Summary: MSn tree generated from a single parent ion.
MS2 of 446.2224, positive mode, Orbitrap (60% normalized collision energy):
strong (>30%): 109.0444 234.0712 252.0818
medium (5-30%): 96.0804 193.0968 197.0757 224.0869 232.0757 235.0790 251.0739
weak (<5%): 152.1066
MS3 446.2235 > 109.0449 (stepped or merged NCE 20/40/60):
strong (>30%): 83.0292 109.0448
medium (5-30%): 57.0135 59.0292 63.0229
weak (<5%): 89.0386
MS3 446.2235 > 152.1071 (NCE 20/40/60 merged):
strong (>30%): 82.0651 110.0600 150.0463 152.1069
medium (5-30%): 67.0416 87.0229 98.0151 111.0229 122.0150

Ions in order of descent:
C27H29FN3O2+ -(C20H23N3O2)-> C7H6F+
C27H29FN3O2+ -(C18H15FN2O)-> C9H14NO+
Precursor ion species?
[M+H]+
So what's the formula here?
C27H28FN3O2
Structure, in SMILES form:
O=C(c1cc2ccccc2n1Cc1ccccc1F)N1CCC2C(CCC(=O)N2C2CC2)C1
